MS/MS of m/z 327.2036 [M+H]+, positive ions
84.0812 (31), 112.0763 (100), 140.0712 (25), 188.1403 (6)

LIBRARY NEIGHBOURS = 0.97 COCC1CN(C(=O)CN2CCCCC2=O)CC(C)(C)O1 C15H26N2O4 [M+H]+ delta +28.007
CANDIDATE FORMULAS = C15H26N4O4 (+2.8 ppm), C13H31FN4S2 (-3.4 ppm), C10H27ClN8O2 (+5.4 ppm), C14H30O8 (+6.9 ppm); 24 CHNOPSFCl formulas within 10 ppm
FORMULA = C15H26N4O4
PRECURSOR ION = C15H27N4O4+
FRAGMENTS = 140.0712 C7H10NO2+, 112.0763 C6H10NO+, 84.0812 C5H10N+
DIAGNOSTIC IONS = 84.0812 = tetrahydropyridinium (piperidine type)
GROUPS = amide, lactam, tertiary amine, morpholine
SMILES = O=C(CN1CCCCC1=O)N1CCOC(CN(C)CC(N)=O)C1
INSTRUMENT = Bruker timsTOF Pro 2
COLLISION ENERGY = 40 eV
